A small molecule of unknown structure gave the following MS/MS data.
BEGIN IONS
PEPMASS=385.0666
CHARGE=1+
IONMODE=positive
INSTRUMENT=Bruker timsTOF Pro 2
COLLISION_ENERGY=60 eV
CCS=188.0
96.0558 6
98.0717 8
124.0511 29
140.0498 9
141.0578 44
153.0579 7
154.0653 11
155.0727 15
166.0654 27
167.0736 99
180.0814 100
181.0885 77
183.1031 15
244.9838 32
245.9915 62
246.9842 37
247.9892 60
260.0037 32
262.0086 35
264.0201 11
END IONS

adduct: [M+H]+
formula: C18H17BrN4O
smiles: Cc1c(C2CC2)nc2ccc(Br)cc2c1C(=O)Nc1ccn(C)n1
